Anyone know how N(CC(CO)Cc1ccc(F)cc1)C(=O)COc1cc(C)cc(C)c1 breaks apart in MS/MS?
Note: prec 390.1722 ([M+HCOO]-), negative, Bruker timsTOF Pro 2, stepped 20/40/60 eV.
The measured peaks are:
75.0094 25 | 120.0820 73 <C8H10N-> | 121.0658 48 <C8H9O-> | 151.0567 16 <C9H8FO-> | 286.1621 72 <C18H21FNO-> | 344.1674 100 <C20H23FNO3->
CCS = 194.1
